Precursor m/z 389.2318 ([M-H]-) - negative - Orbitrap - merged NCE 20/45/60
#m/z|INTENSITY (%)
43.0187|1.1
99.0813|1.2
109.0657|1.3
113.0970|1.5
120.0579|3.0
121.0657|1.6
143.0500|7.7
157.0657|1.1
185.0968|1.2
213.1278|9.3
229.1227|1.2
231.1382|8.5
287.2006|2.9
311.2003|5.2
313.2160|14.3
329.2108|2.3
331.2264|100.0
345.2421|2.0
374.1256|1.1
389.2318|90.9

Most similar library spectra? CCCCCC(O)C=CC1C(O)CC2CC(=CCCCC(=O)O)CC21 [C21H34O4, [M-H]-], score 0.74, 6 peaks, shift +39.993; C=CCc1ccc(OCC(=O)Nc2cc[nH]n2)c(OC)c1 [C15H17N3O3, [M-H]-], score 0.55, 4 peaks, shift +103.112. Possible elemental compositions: C18H35ClN4O3 (-1.8 ppm), C13H32F2N6O5 (-2.9 ppm), C17H32F2N6S (+3.5 ppm), C23H34O5 (-4.0 ppm), C16H34ClF3N4O (+4.5 ppm); 21 CHNOPSFCl formulas within 5 ppm. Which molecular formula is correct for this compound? C23H34O5. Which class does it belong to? Benzenoids > Benzene and substituted derivatives > Phenoxyacetic acid derivatives. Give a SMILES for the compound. CCCCCC(O)CCC1C(O)CC2Cc3c(cccc3OCC(=O)O)CC21. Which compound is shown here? Treprostinil.
